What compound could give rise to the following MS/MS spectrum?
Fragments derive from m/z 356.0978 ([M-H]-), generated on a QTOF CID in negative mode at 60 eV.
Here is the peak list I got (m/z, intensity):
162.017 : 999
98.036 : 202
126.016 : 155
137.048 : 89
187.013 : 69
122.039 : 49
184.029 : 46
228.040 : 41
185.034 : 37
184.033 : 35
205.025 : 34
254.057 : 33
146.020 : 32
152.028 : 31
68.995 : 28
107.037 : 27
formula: C14H14F3N5O3
smiles: CCOc1nc(C(F)(F)F)ccc1C(=O)N1CCn2c(n[nH]c2=O)C1
